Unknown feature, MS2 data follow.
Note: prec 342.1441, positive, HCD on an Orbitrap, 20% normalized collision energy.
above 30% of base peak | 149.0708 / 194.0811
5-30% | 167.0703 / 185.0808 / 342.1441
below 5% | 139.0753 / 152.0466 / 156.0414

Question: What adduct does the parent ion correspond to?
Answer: [M+H]+
Question: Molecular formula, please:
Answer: C18H19N3O4
Question: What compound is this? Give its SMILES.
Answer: COc1cc(C=Nn2c(C)cc(C)c(C#N)c2=O)cc(OC)c1OC
